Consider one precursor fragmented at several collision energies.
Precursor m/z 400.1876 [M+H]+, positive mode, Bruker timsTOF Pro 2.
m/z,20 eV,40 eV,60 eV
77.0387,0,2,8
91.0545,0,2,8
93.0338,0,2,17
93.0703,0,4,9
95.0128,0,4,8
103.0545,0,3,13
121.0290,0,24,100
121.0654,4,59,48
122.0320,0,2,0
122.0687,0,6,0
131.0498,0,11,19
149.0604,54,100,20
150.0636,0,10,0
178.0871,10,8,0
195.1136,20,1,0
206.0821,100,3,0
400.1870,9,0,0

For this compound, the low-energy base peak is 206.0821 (C11H12NO3+) and the high-energy base peak is 121.0290 (C7H5O2+).
formula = C21H25N3O5
smiles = CCOc1ccccc1C(=O)NCC(=O)NC1CCN(C(=O)c2ccco2)CC1
